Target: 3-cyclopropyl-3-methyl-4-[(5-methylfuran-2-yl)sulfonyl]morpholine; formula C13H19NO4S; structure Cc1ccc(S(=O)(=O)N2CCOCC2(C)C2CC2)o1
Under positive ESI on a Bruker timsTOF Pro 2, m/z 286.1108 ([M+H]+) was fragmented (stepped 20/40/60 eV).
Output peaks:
mz,intensity
97.029,55
110.097,29
140.107,23
141.115,44
144.996,100
188.038,39
216.033,41
286.112,26
Collision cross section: 156.8
